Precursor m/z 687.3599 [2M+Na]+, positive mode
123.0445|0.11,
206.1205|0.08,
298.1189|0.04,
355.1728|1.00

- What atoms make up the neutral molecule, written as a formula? C17H24N4O3
- Product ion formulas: 298.1189 C16H16N3O3+; 123.0445 C7H7O2+
- Functional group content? amide, tertiary amine, piperidine, furan
- Proposed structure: n1nc(CN(C)C)oc1C1CCCCN1C(=O)c1cc(C)oc1C
- Identified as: ({5-[1-(2,5-dimethylfuran-3-carbonyl)piperidin-2-yl]-1,3,4-oxadiazol-2-yl}methyl)dimethylamine
- MS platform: Bruker timsTOF Pro 2
- Which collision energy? 60 eV
- CCS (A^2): 265.3
